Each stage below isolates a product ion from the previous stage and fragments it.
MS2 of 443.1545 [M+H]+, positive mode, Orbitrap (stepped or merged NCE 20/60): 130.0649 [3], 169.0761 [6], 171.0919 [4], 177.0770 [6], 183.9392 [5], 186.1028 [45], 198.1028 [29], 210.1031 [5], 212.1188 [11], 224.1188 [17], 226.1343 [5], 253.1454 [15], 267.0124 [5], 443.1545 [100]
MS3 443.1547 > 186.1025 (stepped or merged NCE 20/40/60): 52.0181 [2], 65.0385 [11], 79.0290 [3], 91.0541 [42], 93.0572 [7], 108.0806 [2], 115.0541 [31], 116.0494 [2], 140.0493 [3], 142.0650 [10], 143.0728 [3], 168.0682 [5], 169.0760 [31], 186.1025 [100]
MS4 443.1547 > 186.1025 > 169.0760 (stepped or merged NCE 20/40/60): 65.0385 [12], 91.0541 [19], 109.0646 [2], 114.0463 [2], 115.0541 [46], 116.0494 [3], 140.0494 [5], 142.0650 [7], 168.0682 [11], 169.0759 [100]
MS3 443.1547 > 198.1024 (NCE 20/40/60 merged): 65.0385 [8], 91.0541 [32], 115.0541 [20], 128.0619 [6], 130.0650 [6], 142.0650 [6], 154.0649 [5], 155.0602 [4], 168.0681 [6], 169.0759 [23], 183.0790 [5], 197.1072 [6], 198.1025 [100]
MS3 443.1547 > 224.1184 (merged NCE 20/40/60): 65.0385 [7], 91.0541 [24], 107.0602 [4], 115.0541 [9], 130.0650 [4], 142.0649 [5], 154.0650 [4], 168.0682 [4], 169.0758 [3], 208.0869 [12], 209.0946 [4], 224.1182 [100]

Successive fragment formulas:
C22H24FN4O3S+ -(C11H12FNO3S)-> C11H12N3+ -(H3N)-> C11H9N2+
C22H24FN4O3S+ -(C10H12FNO3S)-> C12H12N3+
C22H24FN4O3S+ -(C8H10FNO3S)-> C14H14N3+
formula: C22H23FN4O3S
smiles: COc1ccc(F)cc1S(=O)(=O)N1CCN(c2ccc(-c3ccccc3C)nn2)CC1
